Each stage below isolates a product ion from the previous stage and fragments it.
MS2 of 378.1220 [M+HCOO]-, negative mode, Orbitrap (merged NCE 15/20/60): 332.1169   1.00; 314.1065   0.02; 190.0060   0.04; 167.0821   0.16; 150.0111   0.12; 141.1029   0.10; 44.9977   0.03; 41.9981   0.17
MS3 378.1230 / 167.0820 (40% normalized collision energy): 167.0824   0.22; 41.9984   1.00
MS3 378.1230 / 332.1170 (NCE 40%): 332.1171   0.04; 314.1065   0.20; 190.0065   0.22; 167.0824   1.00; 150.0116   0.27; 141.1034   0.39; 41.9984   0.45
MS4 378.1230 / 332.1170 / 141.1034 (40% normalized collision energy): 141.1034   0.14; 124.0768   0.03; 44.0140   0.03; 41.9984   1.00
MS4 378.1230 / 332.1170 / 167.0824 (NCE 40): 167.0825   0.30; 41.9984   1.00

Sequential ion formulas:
C18H21ClN3O4-, minus C10H10ClNO2 gives C8H11N2O2-
C18H21ClN3O4-, minus CH2O2 gives C17H19ClN3O2-, minus C10H6ClNO gives C7H13N2O-
C18H21ClN3O4-, minus CH2O2 gives C17H19ClN3O2-, minus C9H8ClN gives C8H11N2O2-
1. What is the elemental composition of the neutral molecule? C17H20ClN3O2
2. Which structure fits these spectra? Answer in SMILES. NC(=O)C1(NC(=O)Cn2ccc3ccc(Cl)cc32)CCCCC1
